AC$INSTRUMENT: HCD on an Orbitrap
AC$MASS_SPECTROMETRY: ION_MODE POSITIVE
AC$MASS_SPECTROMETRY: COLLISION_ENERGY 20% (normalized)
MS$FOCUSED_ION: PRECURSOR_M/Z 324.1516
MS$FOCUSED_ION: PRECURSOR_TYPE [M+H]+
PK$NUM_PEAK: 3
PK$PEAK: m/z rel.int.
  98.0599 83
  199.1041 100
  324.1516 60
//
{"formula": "C16H19F2N3O2", "precursor_ion": "C16H20F2N3O2+", "fragments": "199.1041 C10H13F2N2+, 98.0599 C5H8NO+", "smiles": "O=C1CCCC(C(=O)N2CCN(c3cccc(F)c3F)CC2)N1"}
